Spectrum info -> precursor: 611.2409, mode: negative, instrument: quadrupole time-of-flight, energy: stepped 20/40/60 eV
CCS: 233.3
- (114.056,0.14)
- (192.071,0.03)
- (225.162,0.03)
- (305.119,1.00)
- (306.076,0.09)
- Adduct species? [2M-H]-
- Mass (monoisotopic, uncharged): 306.1249
- Neutral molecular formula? C12H22N2O5S
- What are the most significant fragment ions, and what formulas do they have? 114.056 C5H8NO2-
- Calc. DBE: 3
- Contained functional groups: carboxylic acid; sulfonamide; pyrrolidine
- Tentative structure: CC1(C)CC(NS(=O)(=O)N2CCCC2C(=O)O)CCO1
- What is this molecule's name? 1-[(2,2-dimethyloxan-4-yl)sulfamoyl]pyrrolidine-2-carboxylic acid
